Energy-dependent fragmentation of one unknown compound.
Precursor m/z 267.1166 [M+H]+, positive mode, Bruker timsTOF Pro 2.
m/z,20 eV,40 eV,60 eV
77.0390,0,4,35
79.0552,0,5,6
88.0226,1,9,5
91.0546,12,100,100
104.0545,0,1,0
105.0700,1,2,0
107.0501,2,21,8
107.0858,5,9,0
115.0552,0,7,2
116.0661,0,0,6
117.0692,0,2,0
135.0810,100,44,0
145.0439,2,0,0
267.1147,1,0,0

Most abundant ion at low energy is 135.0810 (C9H11O+); at high energy it is 91.0546 (C7H7+).
{"fragments": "135.0810 C9H11O+; 107.0501 C7H7O+; 91.0546 C7H7+; 77.0390 C6H5+", "formula": "C13H18N2O2S", "smiles": "CCOc1ccccc1CNC(=O)C1CSCN1", "name": "N-[(2-ethoxyphenyl)methyl]-1,3-thiazolidine-4-carboxamide"}
